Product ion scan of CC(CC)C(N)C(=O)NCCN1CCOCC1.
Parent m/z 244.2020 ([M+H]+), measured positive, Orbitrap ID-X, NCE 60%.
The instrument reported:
m/z 41.039 = 25 = C3H5+; 44.049 = 216 = C2H6N+; 69.070 = 330 = C5H9+; 70.065 = 31 = C4H8N+; 72.044 = 645 = C3H6NO+; 86.096 = 999 = C5H12N+; 114.091 = 286 = C6H12NO+.
